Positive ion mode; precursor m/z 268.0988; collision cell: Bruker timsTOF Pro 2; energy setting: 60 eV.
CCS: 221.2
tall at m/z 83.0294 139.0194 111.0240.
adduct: [M+H]+
candidate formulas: C13H14FNO4 (+3.1 ppm), C13H17NO3S (-5.2 ppm), C14H15F2NS (+8.2 ppm), C8H17N3O5S (+9.9 ppm); 20 CHNOPSFCl formulas within 10 ppm
formula: C13H14FNO4
precursor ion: C13H15FNO4+
fragments: 139.0194 C7H4FO2+, 111.0240 C6H4FO+, 83.0294 C5H4F+
smiles: COC(=O)CN(C(=O)c1ccc(O)cc1F)C1CC1
name: methyl 2-[N-cyclopropyl-1-(2-fluoro-4-hydroxyphenyl)formamido]acetate
